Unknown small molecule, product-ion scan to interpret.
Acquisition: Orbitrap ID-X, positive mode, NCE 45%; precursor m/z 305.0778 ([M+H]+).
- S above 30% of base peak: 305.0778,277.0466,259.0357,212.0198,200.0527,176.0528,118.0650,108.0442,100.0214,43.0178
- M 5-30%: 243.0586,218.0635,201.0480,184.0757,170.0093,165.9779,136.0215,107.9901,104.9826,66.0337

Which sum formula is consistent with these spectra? C15H16N2OS2. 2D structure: CCSc1nc(=S)n(-c2ccccc2)c(C)c1C(C)=O.
